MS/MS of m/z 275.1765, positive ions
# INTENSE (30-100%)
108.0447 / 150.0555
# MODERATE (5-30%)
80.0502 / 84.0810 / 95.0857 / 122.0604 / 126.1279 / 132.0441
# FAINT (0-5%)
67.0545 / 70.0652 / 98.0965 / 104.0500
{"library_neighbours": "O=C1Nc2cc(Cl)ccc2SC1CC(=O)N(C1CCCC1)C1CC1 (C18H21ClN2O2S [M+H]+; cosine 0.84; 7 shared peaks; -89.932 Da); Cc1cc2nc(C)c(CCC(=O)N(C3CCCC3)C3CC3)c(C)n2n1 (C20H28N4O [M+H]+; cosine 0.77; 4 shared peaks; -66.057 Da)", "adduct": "[M+H]+", "formula": "C16H22N2O2", "fragments": "150.0555 C8H8NO2+, 126.1279 C8H16N+, 108.0447 C6H6NO+", "diagnostic_ions": "84.0810 = tetrahydropyridinium (piperidine type)", "smiles": "C1CCN(C(=O)CCc2ccc(=O)[nH]c2)CC1C1CC1", "instrument": "Bruker timsTOF Pro 2", "collision_energy": "40 eV", "ccs": "174.3"}
